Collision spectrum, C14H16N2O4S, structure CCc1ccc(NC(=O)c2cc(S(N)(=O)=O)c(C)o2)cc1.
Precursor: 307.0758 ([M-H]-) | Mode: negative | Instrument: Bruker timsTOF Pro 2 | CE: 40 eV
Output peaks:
61.9715 15 NOS-
63.9637 5 O2S-
77.9665 7 NO2S-
79.9816 100 H2NO2S-
81.0349 3 C5H5O-
144.0816 4
160.0084 2 C5H6NO3S-
198.0917 10 C13H12NO-
CCS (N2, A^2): 182.9
